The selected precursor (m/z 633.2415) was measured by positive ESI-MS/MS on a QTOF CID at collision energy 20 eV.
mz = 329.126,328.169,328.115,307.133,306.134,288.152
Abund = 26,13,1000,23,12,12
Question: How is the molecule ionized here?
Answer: [2M+Na]+
Question: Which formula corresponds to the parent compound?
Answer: C16H19NO5
Question: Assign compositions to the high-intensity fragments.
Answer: 328.115 C16H19NNaO5+
